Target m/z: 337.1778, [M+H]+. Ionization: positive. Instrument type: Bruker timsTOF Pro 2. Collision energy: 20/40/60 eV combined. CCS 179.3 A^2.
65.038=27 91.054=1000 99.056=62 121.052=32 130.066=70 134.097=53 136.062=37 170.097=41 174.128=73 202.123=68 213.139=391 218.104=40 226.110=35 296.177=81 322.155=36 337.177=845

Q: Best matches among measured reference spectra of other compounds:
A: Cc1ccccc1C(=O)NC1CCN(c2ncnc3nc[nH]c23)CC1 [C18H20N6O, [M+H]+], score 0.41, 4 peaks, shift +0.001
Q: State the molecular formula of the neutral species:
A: C18H20N6O
Q: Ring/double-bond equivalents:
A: 12
Q: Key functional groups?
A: tertiary amine; benzene ring; piperidine; pyrimidine
Q: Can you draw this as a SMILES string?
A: Nc1ccnc(-c2noc(C3CCCN(Cc4ccccc4)C3)n2)n1
